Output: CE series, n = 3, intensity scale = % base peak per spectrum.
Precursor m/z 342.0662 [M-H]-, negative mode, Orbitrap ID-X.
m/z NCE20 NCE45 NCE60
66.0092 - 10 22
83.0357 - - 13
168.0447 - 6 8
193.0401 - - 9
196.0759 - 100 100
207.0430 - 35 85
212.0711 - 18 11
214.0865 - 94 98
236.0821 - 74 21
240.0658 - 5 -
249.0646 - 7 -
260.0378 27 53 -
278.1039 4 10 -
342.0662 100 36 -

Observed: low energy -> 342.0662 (C15H12N5O3S-) base peak; high energy -> 196.0759 (C13H10NO-) base peak.
Composition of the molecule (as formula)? C15H13N5O3S
Structure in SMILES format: N1(CC)C(=O)c2cccc3c(S(=O)(=O)Nc4ncn[nH]4)ccc1c23
